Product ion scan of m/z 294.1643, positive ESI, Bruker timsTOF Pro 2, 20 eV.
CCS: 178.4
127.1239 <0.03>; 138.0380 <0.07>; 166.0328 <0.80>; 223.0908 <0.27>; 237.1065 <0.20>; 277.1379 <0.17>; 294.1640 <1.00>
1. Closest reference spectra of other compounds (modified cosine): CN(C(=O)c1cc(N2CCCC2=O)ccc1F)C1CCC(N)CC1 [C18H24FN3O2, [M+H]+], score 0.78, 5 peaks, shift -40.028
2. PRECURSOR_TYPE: [M+H]+
3. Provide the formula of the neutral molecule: C15H23N3OS
4. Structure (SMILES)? CCC1CN(C(=O)c2cnc(CC3CC3)s2)CC(C)N1
